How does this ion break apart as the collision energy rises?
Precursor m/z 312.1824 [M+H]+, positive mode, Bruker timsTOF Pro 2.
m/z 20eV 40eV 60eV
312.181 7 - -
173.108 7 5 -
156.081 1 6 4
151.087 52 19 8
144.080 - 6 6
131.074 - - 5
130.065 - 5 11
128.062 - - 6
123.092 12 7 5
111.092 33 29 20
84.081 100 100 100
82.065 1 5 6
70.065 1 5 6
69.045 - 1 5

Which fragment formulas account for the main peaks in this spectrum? 130.065 C9H8N+, 84.081 C5H10N+. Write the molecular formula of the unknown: C17H21N5O. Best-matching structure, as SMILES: CC1Cc2ccccc2N1C(=O)c1cn(CC2CCCN2)nn1.
